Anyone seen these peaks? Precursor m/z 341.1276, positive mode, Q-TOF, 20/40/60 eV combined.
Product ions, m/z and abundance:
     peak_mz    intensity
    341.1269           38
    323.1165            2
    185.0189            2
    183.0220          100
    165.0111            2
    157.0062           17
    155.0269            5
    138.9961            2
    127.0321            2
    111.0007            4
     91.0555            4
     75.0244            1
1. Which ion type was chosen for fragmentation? [M+H]+
2. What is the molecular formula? C16H21ClN2O4
3. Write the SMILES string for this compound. C1CCN(Cc2cc3c(cc2Cl)OCCO3)CC1(O)CC(N)=O
